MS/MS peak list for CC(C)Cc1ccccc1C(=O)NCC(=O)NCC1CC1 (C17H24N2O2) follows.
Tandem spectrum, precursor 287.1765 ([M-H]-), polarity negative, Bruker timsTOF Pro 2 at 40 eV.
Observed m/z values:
(91.0552; 999)
(153.0662; 383)
(188.1060; 175)
(105.0327; 103)
(190.1271; 45)
(216.1002; 37)
(187.0988; 23)
